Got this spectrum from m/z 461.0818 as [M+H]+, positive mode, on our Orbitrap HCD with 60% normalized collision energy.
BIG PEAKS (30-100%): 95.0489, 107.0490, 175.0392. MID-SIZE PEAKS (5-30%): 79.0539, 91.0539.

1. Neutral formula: C21H14F6O5
2. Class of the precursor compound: Coumarins and derivatives / Hydroxycoumarins
3. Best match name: Tecarfarin
4. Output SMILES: CC(OC(=O)c1ccc(Cc2c(O)c3ccccc3oc2=O)cc1)(C(F)(F)F)C(F)(F)F
